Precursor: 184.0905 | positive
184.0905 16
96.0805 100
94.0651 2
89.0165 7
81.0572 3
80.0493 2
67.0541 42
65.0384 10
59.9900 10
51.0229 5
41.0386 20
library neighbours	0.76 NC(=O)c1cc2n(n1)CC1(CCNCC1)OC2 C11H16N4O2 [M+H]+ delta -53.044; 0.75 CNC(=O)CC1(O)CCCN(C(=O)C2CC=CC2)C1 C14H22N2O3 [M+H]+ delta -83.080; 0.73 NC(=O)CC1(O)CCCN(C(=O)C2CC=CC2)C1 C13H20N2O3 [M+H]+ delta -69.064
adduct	[M+H]+
candidate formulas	C8H13N3S (+1.1 ppm), C7H15ClFNO (+3.3 ppm), C6H15FNO2P (+4.3 ppm)
formula	C8H13N3S
smiles	C#CC(C)(C)N1CNC(=S)NC1
instrument	Orbitrap ID-X, MSn scans merged into one pseudo-MS2
collision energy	merged NCE 15/20/40/60
